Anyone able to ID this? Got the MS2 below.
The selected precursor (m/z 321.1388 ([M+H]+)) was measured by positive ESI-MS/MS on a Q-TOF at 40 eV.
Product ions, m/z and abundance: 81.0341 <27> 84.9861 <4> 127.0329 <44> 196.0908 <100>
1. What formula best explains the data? C15H20N4O2S
2. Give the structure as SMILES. c1ccoc1CNC(=O)C1CCCN1c1nnc(C(C)C)s1
